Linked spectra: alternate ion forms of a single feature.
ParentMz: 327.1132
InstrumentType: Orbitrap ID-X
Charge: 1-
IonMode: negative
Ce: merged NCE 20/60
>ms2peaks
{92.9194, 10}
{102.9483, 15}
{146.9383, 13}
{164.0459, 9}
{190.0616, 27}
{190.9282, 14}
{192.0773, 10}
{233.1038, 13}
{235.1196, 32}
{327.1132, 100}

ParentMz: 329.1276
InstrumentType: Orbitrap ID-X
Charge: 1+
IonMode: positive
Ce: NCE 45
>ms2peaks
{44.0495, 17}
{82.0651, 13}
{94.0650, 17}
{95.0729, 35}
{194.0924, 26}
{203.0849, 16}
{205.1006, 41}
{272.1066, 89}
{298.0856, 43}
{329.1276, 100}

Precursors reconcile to 328.1205 from 327.1132 as [M-H]-, 328.1203 from 329.1276 as [M+H]+.
Formula: C13H20N4O4S
Fragments: from the [M+H]+ precursor, 298.0856 C12H16N3O4S+; 205.1006 C8H17N2O2S+; 194.0924 C9H12N3O2+; 95.0729 C6H9N+; 94.0650 C6H8N+
Smiles: C1C2CN(c3cc(=O)n(C)c(=O)[nH]3)CC2CN1S(=O)(=O)CC
